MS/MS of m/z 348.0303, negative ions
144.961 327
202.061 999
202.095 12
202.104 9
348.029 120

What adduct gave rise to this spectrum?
[M-H]-
Elemental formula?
C16H13Cl2N3O2
Double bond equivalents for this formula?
11
Class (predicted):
Benzoic acids and derivatives
Write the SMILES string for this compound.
O=C(Nc1ccnc(NC(=O)C2CC2)c1)c1c(Cl)cccc1Cl
Which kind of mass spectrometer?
Orbitrap ID-X
Energy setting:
NCE 20
